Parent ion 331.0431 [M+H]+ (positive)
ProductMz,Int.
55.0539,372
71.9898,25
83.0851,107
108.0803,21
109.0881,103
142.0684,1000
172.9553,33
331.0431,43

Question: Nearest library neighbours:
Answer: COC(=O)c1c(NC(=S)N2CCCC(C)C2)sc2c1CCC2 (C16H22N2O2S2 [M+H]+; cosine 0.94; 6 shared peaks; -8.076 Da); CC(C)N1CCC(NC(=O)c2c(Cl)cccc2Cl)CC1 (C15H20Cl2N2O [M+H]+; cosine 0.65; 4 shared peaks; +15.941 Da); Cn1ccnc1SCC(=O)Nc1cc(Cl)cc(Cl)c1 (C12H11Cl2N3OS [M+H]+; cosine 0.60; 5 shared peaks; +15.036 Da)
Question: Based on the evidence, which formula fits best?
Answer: C14H16Cl2N2OS
Question: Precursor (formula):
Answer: C14H17Cl2N2OS+
Question: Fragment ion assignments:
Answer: 142.0684 C7H12NS+, 83.0851 C6H11+, 55.0539 C4H7+
Question: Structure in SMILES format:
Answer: O=C(NC(=S)N1CCCCCC1)c1ccc(Cl)cc1Cl
Question: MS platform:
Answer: Orbitrap ID-X
Question: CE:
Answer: NCE 20/30/60 merged
